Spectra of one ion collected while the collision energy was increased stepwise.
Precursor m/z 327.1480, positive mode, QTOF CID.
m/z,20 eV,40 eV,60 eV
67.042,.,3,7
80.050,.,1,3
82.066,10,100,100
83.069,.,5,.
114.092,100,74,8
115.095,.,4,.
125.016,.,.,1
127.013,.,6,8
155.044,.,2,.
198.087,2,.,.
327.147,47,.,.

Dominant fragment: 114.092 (C6H12NO+) at low energy, 82.066 (C5H8N+) at high energy.
{"adduct": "[M+H]+", "fragments": "114.092 C6H12NO+, 82.066 C5H8N+", "formula": "C16H23ClN2O3", "smiles": "COc1ccc(CCNC(=O)C2CC(OC)CN2C)c(Cl)c1"}
